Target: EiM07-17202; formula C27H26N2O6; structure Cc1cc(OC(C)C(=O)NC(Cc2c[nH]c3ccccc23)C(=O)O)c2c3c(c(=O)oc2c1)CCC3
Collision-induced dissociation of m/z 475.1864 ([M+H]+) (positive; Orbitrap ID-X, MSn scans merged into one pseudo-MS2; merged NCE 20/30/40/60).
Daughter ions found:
mz | rel. int. | assignment
243.101 | 1000 | C15H15O3+
130.065 | 896 | C9H8N+
217.086 | 752 | C13H13O3+
188.070 | 513 | C11H10NO2+
146.060 | 441 | 
159.092 | 412 | C10H11N2+
115.054 | 379 | C9H7+
118.065 | 353 | C8H8N+
215.070 | 331 | C13H11O3+
475.186 | 261 | C27H27N2O6+
95.049 | 211 | 
170.060 | 207 | C11H8NO+
